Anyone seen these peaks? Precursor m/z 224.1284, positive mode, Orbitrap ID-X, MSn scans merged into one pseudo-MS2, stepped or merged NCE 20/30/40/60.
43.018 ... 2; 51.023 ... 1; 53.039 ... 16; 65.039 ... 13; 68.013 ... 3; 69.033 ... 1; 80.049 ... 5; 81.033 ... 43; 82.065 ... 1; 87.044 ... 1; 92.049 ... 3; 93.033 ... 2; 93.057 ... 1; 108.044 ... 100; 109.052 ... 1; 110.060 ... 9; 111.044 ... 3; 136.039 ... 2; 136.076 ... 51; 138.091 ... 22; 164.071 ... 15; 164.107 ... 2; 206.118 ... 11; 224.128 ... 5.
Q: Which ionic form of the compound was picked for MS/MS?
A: [M+H]+
Q: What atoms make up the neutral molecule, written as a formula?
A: C12H17NO3
Q: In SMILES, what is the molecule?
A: CCOc1ccc(NC(=O)CC(C)O)cc1
Q: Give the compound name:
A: Bucetin
